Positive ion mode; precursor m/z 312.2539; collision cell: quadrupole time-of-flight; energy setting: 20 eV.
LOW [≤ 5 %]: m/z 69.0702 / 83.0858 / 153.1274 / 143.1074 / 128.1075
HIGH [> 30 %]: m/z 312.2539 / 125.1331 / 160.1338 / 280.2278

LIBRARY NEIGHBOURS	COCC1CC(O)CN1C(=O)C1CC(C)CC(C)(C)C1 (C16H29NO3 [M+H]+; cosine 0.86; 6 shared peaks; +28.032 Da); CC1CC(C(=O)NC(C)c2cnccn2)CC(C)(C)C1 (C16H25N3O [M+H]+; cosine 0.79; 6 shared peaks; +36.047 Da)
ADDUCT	[M+H]+
NEUTRAL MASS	311.2460
CANDIDATE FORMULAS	C18H33NO3 (+1.9 ppm), C16H30FN5 (-6.1 ppm), C11H30FN7O2 (+6.8 ppm), C16H32F3NO (+9.7 ppm); 5 CHNOPSFCl formulas within 10 ppm
FORMULA	C18H33NO3
FRAGMENTS	280.2278 C17H30NO2+, 160.1338 C8H18NO2+, 125.1331 C9H17+, 83.0858 C6H11+, 69.0702 C5H9+
GROUPS	amide, methoxy
SMILES	COCC(NC(=O)C1CC(C)CC(C)(C)C1)C1CCOCC1
